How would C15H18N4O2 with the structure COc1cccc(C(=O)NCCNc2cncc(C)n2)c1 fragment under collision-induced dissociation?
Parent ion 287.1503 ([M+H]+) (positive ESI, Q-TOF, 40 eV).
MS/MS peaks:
strong (>30%): 135.045 [C8H7O2+] 107.050 [C7H7O+]
medium (5-30%): 178.087 [C10H12NO2+] 77.039 [C6H5+] 136.088 [C7H10N3+] 92.026 [C4H2N3+]
weak (<5%): 79.055 [C6H7+] 93.045 [C5H5N2+]
Collision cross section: 169.2
